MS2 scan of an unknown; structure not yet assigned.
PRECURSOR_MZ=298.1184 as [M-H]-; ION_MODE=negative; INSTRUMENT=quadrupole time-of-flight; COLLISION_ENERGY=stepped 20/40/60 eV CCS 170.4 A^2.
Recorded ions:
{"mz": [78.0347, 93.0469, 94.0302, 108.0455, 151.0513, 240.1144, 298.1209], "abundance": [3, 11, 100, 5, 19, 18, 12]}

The [M-H]- assignment implies a neutral mass of 298.1184 + 1.0073 = 299.1257 Da.
Filtering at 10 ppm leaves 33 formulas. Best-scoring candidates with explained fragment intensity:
C16H17N3O3 -4.4 ppm, 100%
C12H13N9O +4.6 ppm, 100%
C11H17N5O5 +9.1 ppm, 100%
Candidates C16H17N3O3 and C12H13N9O share identical fragment coverage; final call C16H17N3O3 (-4.4 ppm, RDBE 10).
Fragment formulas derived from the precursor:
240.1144 C14H14N3O-, loss of C2H2O2
151.0513 C7H7N2O2-, loss of C9H9NO
108.0455 C6H6NO-, loss of C10H10N2O2
94.0302 C5H4NO-, loss of C11H12N2O2
The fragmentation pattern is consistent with O=C(COc1cccnc1)NC1CCOC1c1cccnc1, formula C16H17N3O3.
